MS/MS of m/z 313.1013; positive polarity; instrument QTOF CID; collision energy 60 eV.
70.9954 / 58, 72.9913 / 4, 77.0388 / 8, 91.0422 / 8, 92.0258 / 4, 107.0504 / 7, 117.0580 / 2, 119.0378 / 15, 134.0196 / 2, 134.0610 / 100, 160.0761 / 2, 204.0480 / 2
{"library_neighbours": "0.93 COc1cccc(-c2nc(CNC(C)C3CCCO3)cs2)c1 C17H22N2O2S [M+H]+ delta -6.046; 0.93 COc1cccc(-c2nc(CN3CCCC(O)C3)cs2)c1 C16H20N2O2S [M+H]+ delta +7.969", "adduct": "[M+H]+", "candidate_formulas": "C11H22Cl2N4S (-0.6 ppm), C12H19F2O5P (+0.7 ppm), C17H16N2O2S (+2.5 ppm), C22H13FO (-3.3 ppm), C14H12N6O3 (-9.8 ppm); 56 CHNOPSFCl formulas within 10 ppm", "formula": "C17H16N2O2S", "precursor_ion": "C17H17N2O2S+", "rdbe": "11", "smiles": "COc1cccc(-c2nc(COc3ccc(C)cn3)cs2)c1"}
